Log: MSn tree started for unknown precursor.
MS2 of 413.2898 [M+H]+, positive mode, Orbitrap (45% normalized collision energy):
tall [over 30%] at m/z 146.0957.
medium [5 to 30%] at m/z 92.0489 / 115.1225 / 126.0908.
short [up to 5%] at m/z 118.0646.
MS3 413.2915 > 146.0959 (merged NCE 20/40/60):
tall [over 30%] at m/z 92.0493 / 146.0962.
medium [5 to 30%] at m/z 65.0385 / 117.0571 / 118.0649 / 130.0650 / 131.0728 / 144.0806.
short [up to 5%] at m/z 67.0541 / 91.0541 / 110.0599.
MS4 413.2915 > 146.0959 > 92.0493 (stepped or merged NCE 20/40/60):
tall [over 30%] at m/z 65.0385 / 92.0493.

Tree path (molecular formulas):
C24H37N4O2+ -(C14H25N3O2)-> C10H12N+ -(C4H6)-> C6H6N+
{"formula": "C24H36N4O2", "smiles": "CCN1CCN(C(=O)CC2CCN(C(=O)C3(c4cccnc4)CCCC3)CC2)CC1"}
